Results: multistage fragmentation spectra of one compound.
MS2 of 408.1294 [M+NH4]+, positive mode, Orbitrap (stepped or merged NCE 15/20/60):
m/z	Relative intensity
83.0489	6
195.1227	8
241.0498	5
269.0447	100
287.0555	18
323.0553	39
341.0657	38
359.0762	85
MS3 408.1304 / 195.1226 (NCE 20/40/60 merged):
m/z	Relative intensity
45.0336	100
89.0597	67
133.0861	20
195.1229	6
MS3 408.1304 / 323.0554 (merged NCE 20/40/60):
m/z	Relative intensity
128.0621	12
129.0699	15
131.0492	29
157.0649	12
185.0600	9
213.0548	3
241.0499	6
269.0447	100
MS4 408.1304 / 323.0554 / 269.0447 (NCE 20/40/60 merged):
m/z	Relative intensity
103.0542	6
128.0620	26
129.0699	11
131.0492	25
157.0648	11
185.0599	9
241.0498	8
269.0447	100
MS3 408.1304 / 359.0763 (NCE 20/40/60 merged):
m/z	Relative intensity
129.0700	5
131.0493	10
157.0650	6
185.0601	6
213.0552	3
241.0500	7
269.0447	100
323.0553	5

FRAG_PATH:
C19H22NO9+, minus CH11NO3 gives C18H11O6+, minus C3H2O gives C15H9O5+
C19H22NO9+, minus CH7NO gives C18H15O8+
FORMULA	C19H18O9
SMILES	COCc1c(O)c(C(=O)O)c(C)c2c1OC(=O)c1c(C)cc(O)c(CO)c1O2
